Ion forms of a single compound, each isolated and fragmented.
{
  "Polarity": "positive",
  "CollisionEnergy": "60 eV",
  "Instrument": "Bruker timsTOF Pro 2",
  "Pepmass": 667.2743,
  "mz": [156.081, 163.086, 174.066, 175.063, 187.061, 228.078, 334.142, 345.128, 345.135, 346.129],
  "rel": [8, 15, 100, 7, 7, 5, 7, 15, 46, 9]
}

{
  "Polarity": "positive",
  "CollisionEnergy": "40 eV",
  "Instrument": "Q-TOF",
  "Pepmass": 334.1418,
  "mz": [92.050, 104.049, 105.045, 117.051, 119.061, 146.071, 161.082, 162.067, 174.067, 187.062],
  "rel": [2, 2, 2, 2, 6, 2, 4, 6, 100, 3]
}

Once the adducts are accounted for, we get 333.1335 from 667.2743 as [2M+H]+; 333.1345 from 334.1418 as [M+H]+.
1. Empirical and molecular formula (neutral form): C17H15N7O
2. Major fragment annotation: from the [M+H]+ precursor, 187.062 C9H7N4O+; 174.067 C9H8N3O+; 162.067 C8H8N3O+; 161.082 C8H9N4+
3. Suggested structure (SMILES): Cn1ncc(C(=O)Nc2ccc(-c3nnc[nH]3)cc2)c1-n1cccc1
